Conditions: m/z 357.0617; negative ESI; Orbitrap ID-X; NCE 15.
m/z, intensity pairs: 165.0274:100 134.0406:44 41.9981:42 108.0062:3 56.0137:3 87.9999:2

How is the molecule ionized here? [M-H]-
Formulas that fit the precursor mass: C14H10F4N4O3 (+0.2 ppm), C18H13F2N2O2P (+2.0 ppm), C10H20FN4O3PS2 (-2.4 ppm), C17H9F3N4O2 (+3.4 ppm), C16H20Cl2N2OS (+4.6 ppm); 72 CHNOPSFCl formulas within 5 ppm
Formula: C14H10F4N4O3
Any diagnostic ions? 41.9981 = cyanate
Predicted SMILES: O=c1onc(Cc2ccc(F)cc2)n1Cc1nc(CC(F)(F)F)no1
